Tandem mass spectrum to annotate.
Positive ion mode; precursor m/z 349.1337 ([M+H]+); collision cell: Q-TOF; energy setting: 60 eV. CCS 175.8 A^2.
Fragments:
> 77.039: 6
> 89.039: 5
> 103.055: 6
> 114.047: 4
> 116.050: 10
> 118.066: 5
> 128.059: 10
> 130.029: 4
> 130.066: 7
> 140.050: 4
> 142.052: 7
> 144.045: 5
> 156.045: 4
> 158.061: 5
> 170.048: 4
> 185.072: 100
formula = C16H20N4O3S
smiles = Cn1ncc(C(=O)N2CCN(S(C)(=O)=O)CC2)c1-c1ccccc1
